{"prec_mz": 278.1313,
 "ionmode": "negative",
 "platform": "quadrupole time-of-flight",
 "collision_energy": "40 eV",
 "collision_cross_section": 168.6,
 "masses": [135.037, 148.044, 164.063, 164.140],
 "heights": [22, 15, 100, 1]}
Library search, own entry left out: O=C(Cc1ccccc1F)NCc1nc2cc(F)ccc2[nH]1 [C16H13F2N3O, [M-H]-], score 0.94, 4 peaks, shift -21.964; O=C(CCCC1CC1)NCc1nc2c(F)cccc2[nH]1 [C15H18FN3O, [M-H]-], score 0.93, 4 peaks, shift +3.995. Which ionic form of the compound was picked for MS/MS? [M-H]-. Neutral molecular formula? C14H18FN3O2. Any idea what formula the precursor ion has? C14H17FN3O2-. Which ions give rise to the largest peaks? 164.063 C8H7FN3-, 148.044 C8H5FN2-, 135.037 C7H4FN2-. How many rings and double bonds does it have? 7. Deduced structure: COC(C)(C)CC(=O)NCc1nc2c(F)cccc2[nH]1.
